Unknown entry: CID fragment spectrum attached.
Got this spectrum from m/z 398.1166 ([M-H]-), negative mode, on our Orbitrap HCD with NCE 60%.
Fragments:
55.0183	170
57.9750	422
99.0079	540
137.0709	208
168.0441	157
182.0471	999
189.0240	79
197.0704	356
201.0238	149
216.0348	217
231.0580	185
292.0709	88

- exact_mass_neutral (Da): 399.1253
- Loss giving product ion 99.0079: C16H17N3OS
- Neutral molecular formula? C20H21N3O4S
- Ring/double-bond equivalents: 12
- Report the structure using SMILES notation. C1(C)(C)OC(=O)CC1C(=O)Nc1nc(-c2c(C)[nH]c3ccc(OC)cc23)cs1
